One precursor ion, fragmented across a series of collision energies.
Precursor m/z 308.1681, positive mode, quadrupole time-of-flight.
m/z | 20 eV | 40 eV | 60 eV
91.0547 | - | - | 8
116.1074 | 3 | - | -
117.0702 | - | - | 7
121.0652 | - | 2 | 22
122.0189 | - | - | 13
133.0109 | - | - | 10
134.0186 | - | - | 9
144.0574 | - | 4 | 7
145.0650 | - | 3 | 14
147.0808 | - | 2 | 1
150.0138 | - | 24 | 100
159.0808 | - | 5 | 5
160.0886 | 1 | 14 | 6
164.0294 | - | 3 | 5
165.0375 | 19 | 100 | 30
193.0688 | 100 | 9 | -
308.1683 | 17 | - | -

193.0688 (C11H13OS+) is most intense at low collision energy but is overtaken by 150.0138 (C8H6OS+) at high collision energy.
Precursor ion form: [M+H]+. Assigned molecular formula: C17H25NO2S. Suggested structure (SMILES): COc1ccc2c(c1)C(NCC1(CCO)CC1)CCCS2.
